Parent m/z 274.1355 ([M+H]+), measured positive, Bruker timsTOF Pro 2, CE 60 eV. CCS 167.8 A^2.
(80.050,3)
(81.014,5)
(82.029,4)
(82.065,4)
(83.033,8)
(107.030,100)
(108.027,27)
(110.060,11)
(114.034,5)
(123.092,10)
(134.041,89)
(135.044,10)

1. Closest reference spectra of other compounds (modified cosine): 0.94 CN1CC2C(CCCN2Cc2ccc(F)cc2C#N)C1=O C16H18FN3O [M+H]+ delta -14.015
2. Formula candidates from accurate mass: C15H16FN3O (+1.8 ppm), C18H15N3 (+6.0 ppm), C8H13F2N9 (+7.4 ppm); 16 CHNOPSFCl formulas within 10 ppm
3. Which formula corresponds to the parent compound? C15H16FN3O
4. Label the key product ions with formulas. 134.041 C8H5FN+; 110.060 C6H8NO+; 107.030 C7H4F+
5. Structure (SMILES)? N#Cc1ccc(CN2CCCC3C(=O)NCC32)cc1F
